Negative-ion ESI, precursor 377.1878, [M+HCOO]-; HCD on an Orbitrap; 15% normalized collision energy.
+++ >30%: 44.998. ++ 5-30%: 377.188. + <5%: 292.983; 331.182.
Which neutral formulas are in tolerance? C19H25FN2O2 (-1.2 ppm), C10H27F2N6O2P (-1.6 ppm), C20H29O2P (-2.8 ppm), C21H29ClO (-3.3 ppm); 15 CHNOPSFCl formulas within 5 ppm
Chemical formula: C19H25FN2O2
Candidate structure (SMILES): O=C(NC1CCc2c(F)cccc21)NC1CCCC12CCOCC2
